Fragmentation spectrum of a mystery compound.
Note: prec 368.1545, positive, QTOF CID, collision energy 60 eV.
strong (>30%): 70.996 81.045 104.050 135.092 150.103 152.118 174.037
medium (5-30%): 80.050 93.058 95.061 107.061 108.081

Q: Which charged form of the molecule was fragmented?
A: [M+H]+
Q: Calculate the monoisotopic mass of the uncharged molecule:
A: 367.1467
Q: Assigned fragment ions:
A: 174.037 C10H8NS+; 135.092 C8H11N2+; 81.045 C4H5N2+
Q: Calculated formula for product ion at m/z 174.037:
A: C10H8NS+
Q: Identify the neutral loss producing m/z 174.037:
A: C9H14N4O
Q: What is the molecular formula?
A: C19H21N5OS
Q: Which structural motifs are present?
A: urea; benzene ring; piperidine; pyrazole; thiazole
Q: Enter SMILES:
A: c1ccccc1-c1nc(CNC(=O)N2CCC(c3ccn[nH]3)CC2)cs1
